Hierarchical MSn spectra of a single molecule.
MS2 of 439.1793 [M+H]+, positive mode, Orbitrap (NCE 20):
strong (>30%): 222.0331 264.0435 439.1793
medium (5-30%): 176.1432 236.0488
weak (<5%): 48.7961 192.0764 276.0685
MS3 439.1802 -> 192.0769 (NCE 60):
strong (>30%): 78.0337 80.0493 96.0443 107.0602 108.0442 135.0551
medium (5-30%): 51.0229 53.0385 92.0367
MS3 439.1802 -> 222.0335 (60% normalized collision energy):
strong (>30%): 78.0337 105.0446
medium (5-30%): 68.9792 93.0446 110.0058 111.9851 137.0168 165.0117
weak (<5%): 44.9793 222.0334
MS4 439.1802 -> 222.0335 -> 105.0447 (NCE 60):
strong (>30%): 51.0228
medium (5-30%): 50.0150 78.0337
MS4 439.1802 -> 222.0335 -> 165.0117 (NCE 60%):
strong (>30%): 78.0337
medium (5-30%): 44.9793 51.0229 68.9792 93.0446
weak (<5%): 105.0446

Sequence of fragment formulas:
C23H27N4O3S+ -(C14H17NOS)-> C9H10N3O2+
C23H27N4O3S+ -(C14H19NO)-> C9H8N3O2S+ -(C2H3NO)-> C7H5N2OS+
1. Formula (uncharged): C23H26N4O3S
2. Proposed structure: n1(C)c(=O)n(C)c(=O)c2c(SCC(=O)N3CCC(Cc4ccccc4)CC3)ccnc21
